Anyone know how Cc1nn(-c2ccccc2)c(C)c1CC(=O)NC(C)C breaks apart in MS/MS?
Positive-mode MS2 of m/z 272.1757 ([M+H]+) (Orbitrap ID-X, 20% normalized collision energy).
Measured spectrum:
**MAJOR (over 30%)** 151.1103 / 272.1758
**MODERATE (5 to 30%)** 150.1024 / 185.1071
